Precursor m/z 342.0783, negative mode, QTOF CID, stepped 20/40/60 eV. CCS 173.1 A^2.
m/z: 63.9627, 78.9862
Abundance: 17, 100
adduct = [M-H]-
candidate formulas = C16H16F3NO2S (+0.6 ppm), C10H13N7O7 (-6.0 ppm), C10H15F2N3O8 (+8.3 ppm), C17H15FN3O2P (-8.8 ppm); 86 CHNOPSFCl formulas within 10 ppm
formula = C16H16F3NO2S
fragments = 78.9862 CH3O2S-, 63.9627 O2S-
smiles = CS(=O)(=O)Cc1ccccc1NCc1ccccc1C(F)(F)F
name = 2-(methanesulfonylmethyl)-N-{[2-(trifluoromethyl)phenyl]methyl}aniline
